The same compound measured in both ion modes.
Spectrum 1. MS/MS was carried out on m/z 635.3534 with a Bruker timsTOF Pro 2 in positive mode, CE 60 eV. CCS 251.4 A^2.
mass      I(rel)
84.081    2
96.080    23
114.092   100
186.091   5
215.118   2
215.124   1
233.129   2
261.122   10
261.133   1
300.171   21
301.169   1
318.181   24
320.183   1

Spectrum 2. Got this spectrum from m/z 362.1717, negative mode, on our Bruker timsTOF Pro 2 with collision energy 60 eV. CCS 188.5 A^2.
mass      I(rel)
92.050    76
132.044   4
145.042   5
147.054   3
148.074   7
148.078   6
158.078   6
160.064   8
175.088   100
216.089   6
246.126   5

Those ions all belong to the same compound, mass 317.1731 from 635.3534 as [2M+H]+, 317.1735 from 362.1717 as [M+HCOO]-.
Question: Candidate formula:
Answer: C17H23N3O3
Question: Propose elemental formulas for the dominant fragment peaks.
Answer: from the [M+HCOO]- precursor, 246.126 C13H16N3O2-, 175.088 C10H11N2O-, 160.064 C9H8N2O-, 148.078 C9H10NO-, 92.050 C6H6N-
Question: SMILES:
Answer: O=C(CN1CCCC(O)C1)Nc1cccc(C(=O)NC2CC2)c1
